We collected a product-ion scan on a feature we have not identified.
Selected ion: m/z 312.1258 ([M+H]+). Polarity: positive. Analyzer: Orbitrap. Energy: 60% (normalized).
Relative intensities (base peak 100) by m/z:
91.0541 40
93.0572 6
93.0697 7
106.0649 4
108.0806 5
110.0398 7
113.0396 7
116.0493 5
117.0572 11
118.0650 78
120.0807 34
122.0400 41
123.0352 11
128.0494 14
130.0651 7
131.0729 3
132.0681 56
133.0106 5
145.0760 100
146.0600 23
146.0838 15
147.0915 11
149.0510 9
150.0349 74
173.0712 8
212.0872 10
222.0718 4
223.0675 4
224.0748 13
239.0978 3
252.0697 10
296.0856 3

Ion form [M+H]+; neutral M computed as 312.1258 - 1.0073 = 311.1185.
formula_candidates=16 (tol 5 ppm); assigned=C16H14FN5O; error=+0.9 ppm; rdbe=12
Main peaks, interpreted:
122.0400 C7H5FN+, loss of C9H10N4O
110.0398 C6H5FN+, loss of C10H10N4O
93.0697 C7H9+, loss of C9H6FN5O
91.0541 C7H7+, loss of C9H8FN5O
Pieces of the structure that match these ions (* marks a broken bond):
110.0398 *Nc1ccc(F)cc1
93.0697 *c1ccccc1C
91.0541 *c1ccccc1C
The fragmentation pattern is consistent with Cc1ccccc1-n1nnc(C(=O)Nc2ccc(F)cc2)c1N, formula C16H14FN5O.
